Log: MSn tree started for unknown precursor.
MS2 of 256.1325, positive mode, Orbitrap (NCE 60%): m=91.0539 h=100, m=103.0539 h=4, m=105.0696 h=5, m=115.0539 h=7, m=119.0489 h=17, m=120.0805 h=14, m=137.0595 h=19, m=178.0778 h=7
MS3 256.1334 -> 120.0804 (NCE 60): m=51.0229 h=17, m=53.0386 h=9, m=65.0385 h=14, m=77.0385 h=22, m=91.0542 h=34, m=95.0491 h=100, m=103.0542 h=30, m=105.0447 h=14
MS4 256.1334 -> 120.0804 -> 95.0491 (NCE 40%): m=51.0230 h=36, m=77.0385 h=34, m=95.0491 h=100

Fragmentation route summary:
C16H18NO2+ -(C8H8O2)-> C8H10N+
Which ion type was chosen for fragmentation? [M+H]+
What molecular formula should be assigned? C16H17NO2
What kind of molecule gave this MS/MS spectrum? Benzazepines
Compound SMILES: Oc1cc2c(cc1O)C(c1ccccc1)CNCC2
